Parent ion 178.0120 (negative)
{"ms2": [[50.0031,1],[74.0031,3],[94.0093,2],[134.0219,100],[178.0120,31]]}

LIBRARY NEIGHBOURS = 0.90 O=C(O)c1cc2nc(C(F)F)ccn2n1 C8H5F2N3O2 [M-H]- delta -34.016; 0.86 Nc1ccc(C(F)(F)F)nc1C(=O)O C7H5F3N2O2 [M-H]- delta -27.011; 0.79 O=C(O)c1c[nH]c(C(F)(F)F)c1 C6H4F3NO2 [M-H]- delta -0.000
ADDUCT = [M-H]-
CANDIDATE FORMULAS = C6H4F3NO2 (-0.8 ppm), C4H9N3OS2 (+3.2 ppm)
FORMULA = C6H4F3NO2
FRAGMENTS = 134.0219 C5H3F3N-
GROUPS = carboxylic acid, trifluoromethyl
SMILES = O=C(O)c1ccc(C(F)(F)F)[nH]1
INSTRUMENT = Orbitrap ID-X
COLLISION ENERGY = NCE 20/30/60 merged
